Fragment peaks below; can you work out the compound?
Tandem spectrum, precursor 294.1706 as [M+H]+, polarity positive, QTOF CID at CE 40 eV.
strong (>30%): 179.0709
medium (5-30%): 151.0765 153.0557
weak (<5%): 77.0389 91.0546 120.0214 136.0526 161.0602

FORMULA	C16H23NO4
SMILES	COc1cc(CNCC2(O)CCCC2)cc2c1OCCO2
